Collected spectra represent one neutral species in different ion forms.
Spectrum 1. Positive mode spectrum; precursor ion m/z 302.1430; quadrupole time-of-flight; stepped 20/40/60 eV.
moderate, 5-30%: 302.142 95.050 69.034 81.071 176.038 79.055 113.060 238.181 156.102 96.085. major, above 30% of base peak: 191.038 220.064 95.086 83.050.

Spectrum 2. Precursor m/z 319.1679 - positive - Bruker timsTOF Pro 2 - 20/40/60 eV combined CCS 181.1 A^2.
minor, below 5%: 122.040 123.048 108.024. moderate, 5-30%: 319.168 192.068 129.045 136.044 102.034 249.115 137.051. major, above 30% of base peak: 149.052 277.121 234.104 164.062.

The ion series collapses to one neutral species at 301.1357 from 302.1430 as [M+H]+; 301.1341 from 319.1679 as [M+NH4]+.
formula	C14H23NO4S
fragments	from the [M+NH4]+ precursor, 192.068 C7H14NO3S+; 149.052 C5H11NO2S+; 137.051 C4H11NO2S+; 136.044 C4H10NO2S+; 122.040 C4H10O2S+
smiles	CC1=C(C)CN(S(=O)(=O)CC2CC3COCC3O2)CC1
